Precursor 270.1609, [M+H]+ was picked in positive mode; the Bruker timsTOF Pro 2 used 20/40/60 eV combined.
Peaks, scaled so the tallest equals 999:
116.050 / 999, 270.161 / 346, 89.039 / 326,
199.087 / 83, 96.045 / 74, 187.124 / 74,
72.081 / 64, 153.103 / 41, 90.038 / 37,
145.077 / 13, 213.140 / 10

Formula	C16H19N3O
Groups	tertiary amine, nitrile, benzene ring
Smiles	CCCN(Cc1ccc(C#N)cc1)Cc1cc(C)no1
